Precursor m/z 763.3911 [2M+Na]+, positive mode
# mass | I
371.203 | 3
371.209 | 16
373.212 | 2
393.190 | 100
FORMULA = C20H26N4O3
INSTRUMENT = Bruker timsTOF Pro 2
COLLISION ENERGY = 40 eV
CCS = 272.0
